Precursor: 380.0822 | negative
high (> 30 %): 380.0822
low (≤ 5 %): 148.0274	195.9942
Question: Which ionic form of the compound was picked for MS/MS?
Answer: [M-H]-
Question: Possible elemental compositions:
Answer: C18H15N5O3S (-0.2 ppm), C15H13F2N5O5 (+2.6 ppm), C15H21F2NO4S2 (+3.9 ppm), C19H16N3O4P (+4.3 ppm); 71 CHNOPSFCl formulas within 5 ppm
Question: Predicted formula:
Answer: C18H15N5O3S
Question: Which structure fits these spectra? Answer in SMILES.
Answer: c1ccccc1-n1ncc2c1CN(S(=O)(=O)c1ccc3[nH]c(=O)[nH]c3c1)C2
Question: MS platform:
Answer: Orbitrap ID-X
Question: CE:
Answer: NCE 20%
